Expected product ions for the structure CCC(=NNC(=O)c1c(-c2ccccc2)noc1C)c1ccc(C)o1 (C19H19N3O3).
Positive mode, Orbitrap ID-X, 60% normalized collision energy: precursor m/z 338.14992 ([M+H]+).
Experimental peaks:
msms <- data.frame(mz = c(43.01795, 53.03868, 91.05441, 95.04939, 96.04461, 108.04467, 136.07620, 144.04498),
  intensity = c(16, 14, 15, 18, 28, 17, 17, 100))
